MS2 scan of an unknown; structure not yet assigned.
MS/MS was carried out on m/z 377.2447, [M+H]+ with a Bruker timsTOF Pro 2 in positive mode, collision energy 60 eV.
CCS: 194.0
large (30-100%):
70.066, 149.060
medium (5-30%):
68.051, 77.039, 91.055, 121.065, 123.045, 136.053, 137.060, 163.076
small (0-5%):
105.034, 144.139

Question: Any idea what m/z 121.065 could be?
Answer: C8H9O+
Question: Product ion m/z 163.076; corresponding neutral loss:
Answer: C11H22N2O2
Question: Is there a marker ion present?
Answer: 77.039 = phenyl; 70.066 = pyrrolinium (proline/pyrrolidine immonium)
Question: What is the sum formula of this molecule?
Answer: C21H32N2O4
Question: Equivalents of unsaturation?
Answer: 7
Question: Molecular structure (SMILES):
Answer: CC(C)COC1CCN(C(=O)NCC(C)(C)c2ccc3c(c2)OCCO3)C1
